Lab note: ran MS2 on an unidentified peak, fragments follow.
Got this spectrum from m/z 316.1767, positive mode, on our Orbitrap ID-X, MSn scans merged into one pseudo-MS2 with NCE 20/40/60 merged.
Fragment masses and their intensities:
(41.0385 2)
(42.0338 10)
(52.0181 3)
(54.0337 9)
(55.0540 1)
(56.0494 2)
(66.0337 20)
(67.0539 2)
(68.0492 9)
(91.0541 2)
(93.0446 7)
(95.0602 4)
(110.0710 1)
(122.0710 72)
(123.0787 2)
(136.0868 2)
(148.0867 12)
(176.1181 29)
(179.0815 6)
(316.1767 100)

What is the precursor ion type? [M+H]+. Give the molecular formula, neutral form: C16H21N5O2. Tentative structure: Cc1cc(N2CCC(N3CC(=O)N(C4CC4)C3=O)CC2)ncn1.
